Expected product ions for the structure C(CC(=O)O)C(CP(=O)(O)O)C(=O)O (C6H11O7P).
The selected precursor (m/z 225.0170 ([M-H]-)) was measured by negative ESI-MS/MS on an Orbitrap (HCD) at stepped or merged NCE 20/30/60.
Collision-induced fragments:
strong (>30%): 207.006 188.995 62.964
medium (5-30%): 225.016 163.016 146.985 145.006 134.985 78.959
weak (<5%): 119.026 90.995 59.013
